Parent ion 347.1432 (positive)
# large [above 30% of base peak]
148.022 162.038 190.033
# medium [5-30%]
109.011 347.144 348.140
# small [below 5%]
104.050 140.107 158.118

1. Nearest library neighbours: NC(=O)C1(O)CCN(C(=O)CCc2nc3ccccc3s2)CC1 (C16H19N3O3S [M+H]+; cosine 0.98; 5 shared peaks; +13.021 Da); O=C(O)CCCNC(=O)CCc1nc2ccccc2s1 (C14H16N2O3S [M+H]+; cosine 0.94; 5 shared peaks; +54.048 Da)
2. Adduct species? [M+H]+
3. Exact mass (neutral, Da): 346.1351
4. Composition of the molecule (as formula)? C18H22N2O3S
5. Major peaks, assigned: 190.033 C10H8NOS+; 162.038 C9H8NS+; 148.022 C8H6NS+
6. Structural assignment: O=C(O)CCC1CCCCN1C(=O)CCc1nc2ccccc2s1
7. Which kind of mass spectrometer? Bruker timsTOF Pro 2
8. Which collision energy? stepped 20/40/60 eV
9. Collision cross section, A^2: 179.0
